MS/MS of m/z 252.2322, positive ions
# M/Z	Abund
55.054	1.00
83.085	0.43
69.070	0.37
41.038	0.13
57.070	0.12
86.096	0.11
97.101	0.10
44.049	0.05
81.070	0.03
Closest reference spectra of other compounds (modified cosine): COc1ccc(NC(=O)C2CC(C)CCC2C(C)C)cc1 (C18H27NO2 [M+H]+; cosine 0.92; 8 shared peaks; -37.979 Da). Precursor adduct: [M+H-H2O]+. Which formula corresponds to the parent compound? C16H31NO2. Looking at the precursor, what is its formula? C16H30NO+. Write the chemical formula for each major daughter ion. 83.085 C6H11+; 69.070 C5H9+; 55.054 C4H7+. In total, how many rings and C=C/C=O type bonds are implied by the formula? 2. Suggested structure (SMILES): CCCCC1CCC(C(=O)NCC(C)(O)CC)CC1. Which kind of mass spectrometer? Orbitrap ID-X. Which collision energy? 60% (normalized).
